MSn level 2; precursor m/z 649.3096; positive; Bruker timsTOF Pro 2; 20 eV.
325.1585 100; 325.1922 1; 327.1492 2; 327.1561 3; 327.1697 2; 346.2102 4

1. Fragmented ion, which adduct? [2M+H]+
2. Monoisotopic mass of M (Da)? 324.1508
3. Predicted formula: C16H24N2O3S
